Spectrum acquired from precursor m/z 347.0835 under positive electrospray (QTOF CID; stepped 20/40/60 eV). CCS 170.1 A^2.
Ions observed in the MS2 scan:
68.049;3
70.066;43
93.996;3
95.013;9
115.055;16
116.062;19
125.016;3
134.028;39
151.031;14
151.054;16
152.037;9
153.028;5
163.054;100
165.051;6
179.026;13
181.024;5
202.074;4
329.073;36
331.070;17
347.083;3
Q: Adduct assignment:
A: [M+H]+
Q: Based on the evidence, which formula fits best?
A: C14H19ClN2O4S
Q: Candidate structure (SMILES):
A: O=C(O)C(CNS(=O)(=O)N1CCCC1)Cc1ccc(Cl)cc1
